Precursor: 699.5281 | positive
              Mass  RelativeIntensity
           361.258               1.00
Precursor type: [2M+Na]+. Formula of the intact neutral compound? C18H34N4O2. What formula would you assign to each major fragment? 361.258 C18H34N4NaO2+. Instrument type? Bruker timsTOF Pro 2. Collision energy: 40 eV. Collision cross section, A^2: 270.2.
